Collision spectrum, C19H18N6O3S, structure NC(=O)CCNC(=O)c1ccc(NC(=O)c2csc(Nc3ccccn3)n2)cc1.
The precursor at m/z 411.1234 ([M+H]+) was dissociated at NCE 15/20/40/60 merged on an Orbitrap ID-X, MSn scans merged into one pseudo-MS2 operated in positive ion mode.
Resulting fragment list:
m/z	intensidad	asignación
105.0448	100	C6H5N2+
323.0596	88	C16H11N4O2S+
222.0335	69
176.0279	46	C8H6N3S+
204.0228	33	C9H6N3OS+
120.0445	21	C7H6NO+
121.0285	19
394.0966	15	C19H16N5O3S+
96.0444	12
78.0338	10	C5H4N+
51.0229	9
136.0090	9
71.9902	8
411.1230	7	C19H19N6O3S+
72.0443	3	C3H6NO+
203.0389	3	C9H7N4S+
